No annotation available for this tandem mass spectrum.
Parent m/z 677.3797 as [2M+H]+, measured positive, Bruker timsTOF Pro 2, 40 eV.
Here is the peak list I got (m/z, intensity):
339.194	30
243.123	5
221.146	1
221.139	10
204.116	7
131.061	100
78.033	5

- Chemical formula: C18H22N6O
- 2D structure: CCn1nccc1C1NC(=O)CCC1NCc1cnn2ccccc12
- Record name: 6-(1-ethyl-1H-pyrazol-5-yl)-5-[({pyrazolo[1,5-a]pyridin-3-yl}methyl)amino]piperidin-2-one
